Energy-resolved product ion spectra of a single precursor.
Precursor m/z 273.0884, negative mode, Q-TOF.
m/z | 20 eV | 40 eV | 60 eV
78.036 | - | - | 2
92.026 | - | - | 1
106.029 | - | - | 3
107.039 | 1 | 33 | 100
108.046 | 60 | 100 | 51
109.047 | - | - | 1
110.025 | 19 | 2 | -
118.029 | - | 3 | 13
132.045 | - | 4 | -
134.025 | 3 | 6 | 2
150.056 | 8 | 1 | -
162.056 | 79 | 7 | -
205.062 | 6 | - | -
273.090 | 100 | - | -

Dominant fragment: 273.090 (C14H13N2O4-) at low energy, 107.039 (C6H5NO-) at high energy.
How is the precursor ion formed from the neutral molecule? [M-H]-. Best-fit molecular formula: C14H14N2O4. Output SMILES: O=C(CCNC(=O)c1ccoc1)Nc1ccc(O)cc1.
